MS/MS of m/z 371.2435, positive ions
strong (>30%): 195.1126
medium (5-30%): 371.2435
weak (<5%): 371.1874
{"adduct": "[M+H]+", "neutral_mass": "370.2369", "formula": "C21H30N4O2", "fragments": "195.1126 C10H15N2O2+", "groups": "amide, tertiary amine, benzene ring, piperazine, pyrazole", "smiles": "CCCOc1nn(CCC)cc1C(=O)N1CCN(Cc2ccccc2)CC1", "instrument": "Orbitrap ID-X", "collision_energy": "20% (normalized)"}
